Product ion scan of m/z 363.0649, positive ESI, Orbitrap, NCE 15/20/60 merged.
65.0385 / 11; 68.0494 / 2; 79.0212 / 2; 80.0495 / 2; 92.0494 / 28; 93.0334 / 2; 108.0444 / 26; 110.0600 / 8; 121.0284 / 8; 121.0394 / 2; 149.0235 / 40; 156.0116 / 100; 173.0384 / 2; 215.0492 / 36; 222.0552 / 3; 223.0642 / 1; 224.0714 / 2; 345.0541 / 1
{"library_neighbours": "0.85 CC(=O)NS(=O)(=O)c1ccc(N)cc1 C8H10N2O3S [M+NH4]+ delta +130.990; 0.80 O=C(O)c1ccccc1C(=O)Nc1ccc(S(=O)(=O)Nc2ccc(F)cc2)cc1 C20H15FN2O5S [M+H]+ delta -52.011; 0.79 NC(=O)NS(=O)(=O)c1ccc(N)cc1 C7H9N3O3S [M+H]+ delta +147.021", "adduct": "[M+H]+", "neutral_mass": "362.0573", "candidate_formulas": "C16H14N2O6S (+1.0 ppm), C15H12FN4O4P (-1.1 ppm), C17H10N6O2S (-2.7 ppm), C11H9F3N6O5 (-2.8 ppm); 78 CHNOPSFCl formulas within 5 ppm", "formula": "C16H14N2O6S", "name": "Phthalylsulfacetamide", "smiles": "CC(=O)NS(=O)(=O)c1ccc(NC(=O)c2ccccc2C(=O)O)cc1"}
